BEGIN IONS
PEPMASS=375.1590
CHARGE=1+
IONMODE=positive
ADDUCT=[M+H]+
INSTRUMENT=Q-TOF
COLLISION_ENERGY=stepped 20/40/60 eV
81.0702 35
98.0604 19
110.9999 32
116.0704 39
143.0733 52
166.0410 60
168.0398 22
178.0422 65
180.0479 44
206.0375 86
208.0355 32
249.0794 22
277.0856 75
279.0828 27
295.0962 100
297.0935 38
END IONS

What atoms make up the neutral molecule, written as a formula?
C19H23ClN4O2
2D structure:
CCc1c(C(=O)N2CCOCC23CCCC3)nnn1-c1cccc(Cl)c1
